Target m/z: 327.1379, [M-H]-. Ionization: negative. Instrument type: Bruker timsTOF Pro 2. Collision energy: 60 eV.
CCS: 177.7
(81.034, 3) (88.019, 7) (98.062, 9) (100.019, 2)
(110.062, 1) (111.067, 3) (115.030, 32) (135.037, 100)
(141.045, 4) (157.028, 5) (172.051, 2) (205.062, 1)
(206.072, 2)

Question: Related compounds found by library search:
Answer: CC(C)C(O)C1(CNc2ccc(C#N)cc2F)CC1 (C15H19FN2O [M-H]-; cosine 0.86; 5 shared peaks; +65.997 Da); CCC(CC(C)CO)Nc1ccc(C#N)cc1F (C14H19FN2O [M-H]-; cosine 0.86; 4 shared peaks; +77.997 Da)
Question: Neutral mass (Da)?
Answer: 328.1448
Question: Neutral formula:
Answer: C16H17FN6O
Question: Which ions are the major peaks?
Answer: 135.037 C7H4FN2-, 115.030 C7H3N2-, 98.062 C5H8NO-
Question: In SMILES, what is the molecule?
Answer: CN(Cc1nnc[nH]1)C(=O)C1CCN(c2ccc(C#N)cc2F)C1
